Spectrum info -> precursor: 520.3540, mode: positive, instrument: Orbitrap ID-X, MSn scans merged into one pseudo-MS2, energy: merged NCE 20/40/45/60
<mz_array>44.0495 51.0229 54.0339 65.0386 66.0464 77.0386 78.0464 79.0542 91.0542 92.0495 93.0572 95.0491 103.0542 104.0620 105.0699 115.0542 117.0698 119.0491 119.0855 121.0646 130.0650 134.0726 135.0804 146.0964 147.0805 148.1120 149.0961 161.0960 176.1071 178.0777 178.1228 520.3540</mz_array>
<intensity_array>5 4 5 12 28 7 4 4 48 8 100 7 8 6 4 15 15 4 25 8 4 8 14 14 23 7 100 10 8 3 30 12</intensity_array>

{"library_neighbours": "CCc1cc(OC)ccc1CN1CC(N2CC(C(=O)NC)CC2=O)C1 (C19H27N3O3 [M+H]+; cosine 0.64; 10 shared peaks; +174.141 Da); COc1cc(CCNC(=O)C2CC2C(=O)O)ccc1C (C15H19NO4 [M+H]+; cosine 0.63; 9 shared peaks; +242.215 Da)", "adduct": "[M+H]+", "neutral_mass": "519.3461", "candidate_formulas": "C27H48F3N3OS (-0.6 ppm), C32H45N3O3 (+1.2 ppm), C30H50NO4P (-2.0 ppm), C20H45F4N9S (+2.4 ppm), C27H45F4N3O2 (+3.7 ppm); 43 CHNOPSFCl formulas within 5 ppm", "formula": "C32H45N3O3", "fragments": "178.1228 C11H16NO+, 149.0961 C10H13O+, 147.0805 C10H11O+, 135.0804 C9H11O+, 119.0855 C9H11+, 117.0698 C9H9+, 115.0542 C9H7+, 91.0542 C7H7+", "diagnostic_ions": "121.0646 = methoxybenzyl; 91.0542 = benzyl/tropylium", "groups": "methoxy; secondary amine; benzene ring", "smiles": "C(c1cc(CCNC)ccc1OC)c1cc(CCNC)cc(Cc2cc(CCNC)ccc2OC)c1OC"}
